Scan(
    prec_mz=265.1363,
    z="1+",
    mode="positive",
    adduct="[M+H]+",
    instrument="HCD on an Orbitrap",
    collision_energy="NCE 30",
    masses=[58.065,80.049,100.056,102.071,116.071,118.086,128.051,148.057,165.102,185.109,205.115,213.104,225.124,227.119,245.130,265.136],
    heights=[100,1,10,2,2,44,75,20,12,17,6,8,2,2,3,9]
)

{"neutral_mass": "264.1285", "formula": "C11H18F2N2O3", "groups": "ester; amide; methoxy; secondary amine; piperidine", "smiles": "C1CC(C(=O)NC(CC)C(=O)OC)C(F)(F)CN1"}
